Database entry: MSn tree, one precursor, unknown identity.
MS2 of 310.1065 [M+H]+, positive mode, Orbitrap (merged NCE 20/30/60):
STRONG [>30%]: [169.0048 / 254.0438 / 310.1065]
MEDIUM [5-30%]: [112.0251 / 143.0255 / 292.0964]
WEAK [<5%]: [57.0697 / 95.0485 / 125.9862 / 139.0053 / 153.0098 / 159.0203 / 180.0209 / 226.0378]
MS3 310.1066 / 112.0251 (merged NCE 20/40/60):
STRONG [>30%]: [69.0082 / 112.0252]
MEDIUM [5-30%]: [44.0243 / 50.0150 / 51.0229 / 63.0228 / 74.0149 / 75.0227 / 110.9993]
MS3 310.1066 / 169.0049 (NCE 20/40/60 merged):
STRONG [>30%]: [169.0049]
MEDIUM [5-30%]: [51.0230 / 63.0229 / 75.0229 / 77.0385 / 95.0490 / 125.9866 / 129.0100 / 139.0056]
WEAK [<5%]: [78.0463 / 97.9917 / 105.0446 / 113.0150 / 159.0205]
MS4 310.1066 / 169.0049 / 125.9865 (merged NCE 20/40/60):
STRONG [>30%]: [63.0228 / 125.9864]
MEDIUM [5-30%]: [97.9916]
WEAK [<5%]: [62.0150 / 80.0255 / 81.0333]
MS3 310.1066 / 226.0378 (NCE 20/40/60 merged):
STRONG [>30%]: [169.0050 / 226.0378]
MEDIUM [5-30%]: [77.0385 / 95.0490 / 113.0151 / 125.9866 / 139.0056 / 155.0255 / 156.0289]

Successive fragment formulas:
C13H17ClN5O2+, minus C11H15ClO gives C2H2N5O+
C13H17ClN5O2+, minus C5H11N5 gives C8H6ClO2+, minus C2H3O gives C6H3ClO+
{"formula": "C13H16ClN5O2", "smiles": "CCCCn1nnc(NC(=O)c2ccc(OC)c(Cl)c2)n1"}
